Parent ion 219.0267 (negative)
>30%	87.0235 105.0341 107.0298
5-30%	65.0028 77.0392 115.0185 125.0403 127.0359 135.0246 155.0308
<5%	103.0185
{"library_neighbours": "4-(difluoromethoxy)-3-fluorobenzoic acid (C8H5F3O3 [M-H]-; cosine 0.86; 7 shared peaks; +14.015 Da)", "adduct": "[M-H]-", "formula": "C9H7F3O3", "precursor_ion": "C9H6F3O3-", "fragments": "115.0185 C8H3O-; 107.0298 C7H4F-; 105.0341 C7H5O-; 87.0235 C7H3-; 77.0392 C6H5-", "groups": "carboxylic acid; alcohol; benzene ring; trifluoromethyl", "name": "3-(Trifluoromethyl)mandelic acid", "smiles": "O=C(O)C(O)c1cccc(C(F)(F)F)c1", "instrument": "Orbitrap ID-X", "collision_energy": "NCE 60"}
